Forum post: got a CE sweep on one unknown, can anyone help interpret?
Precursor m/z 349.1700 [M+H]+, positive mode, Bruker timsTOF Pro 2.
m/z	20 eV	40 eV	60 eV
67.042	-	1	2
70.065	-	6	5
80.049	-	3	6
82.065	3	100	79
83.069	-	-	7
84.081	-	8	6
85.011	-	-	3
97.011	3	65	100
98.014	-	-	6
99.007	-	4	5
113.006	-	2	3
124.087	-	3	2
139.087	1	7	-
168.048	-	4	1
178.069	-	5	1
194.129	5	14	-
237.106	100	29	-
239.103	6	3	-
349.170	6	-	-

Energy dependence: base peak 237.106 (C12H17N2OS+) at low CE -> 97.011 (C5H5S+) at high CE.
FRAGMENTS	237.106 C12H17N2OS+; 194.129 C10H16N3O+; 97.011 C5H5S+; 82.065 C5H8N+
FORMULA	C17H24N4O2S
SMILES	C1CCC(c2noc(C(C)C)n2)N1CC(=O)N(C)Cc1ccsc1
NAME	N-methyl-2-{2-[5-(propan-2-yl)-1,2,4-oxadiazol-3-yl]pyrrolidin-1-yl}-N-[(thiophen-3-yl)methyl]acetamide
